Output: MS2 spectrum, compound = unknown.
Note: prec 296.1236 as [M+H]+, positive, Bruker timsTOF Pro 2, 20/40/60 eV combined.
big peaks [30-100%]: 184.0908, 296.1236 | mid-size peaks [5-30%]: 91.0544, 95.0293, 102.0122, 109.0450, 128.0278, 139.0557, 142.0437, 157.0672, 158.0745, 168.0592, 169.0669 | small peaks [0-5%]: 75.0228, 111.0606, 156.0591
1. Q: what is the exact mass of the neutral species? 295.1155
2. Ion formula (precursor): C14H19FN3OS+
3. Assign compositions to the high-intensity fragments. 184.0908 C8H14N3S+, 158.0745 C6H12N3S+, 142.0437 C5H8N3S+
4. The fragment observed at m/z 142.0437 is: C5H8N3S+
5. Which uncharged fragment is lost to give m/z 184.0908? C6H5FO
6. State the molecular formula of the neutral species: C14H18FN3OS
7. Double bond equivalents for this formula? 7
8. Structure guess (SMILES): CC(C)(C)c1nnc(SCCOc2ccccc2F)[nH]1
